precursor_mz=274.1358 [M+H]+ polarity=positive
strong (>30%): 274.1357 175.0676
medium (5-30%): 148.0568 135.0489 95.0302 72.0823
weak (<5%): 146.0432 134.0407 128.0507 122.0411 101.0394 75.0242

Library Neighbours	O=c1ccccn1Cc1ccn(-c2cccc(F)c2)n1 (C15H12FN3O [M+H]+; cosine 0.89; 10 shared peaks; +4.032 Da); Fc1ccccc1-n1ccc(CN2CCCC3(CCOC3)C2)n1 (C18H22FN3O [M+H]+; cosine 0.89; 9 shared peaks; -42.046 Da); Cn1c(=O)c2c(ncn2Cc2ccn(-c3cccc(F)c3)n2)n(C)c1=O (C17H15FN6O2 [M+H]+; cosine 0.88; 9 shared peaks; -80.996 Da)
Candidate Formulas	C17H20ClN (+0.4 ppm), C12H17F2N3O2 (-1.3 ppm), C15H16FN3O (+2.9 ppm), C10H16F5N3 (+7.6 ppm); 16 CHNOPSFCl formulas within 10 ppm
Formula	C15H16FN3O
Smiles	O=C(Cc1ccn(-c2ccc(F)cc2)n1)N1CCCC1
Instrument	Bruker timsTOF Pro 2
Collision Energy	stepped 20/40/60 eV
Ccs	164.1
